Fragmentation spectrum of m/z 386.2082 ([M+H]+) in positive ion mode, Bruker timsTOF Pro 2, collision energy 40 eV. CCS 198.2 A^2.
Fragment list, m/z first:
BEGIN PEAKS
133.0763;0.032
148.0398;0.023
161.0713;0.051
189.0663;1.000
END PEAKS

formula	C21H27N3O4
fragments	189.0663 C10H9N2O2+; 161.0713 C9H9N2O+; 133.0763 C8H9N2+
groups	carboxylic acid; amide; piperidine; furan; pyrazole
smiles	Cc1ccc(-c2nn(C)cc2C(=O)N2CCC3CC(CC(=O)O)CCC3C2)o1
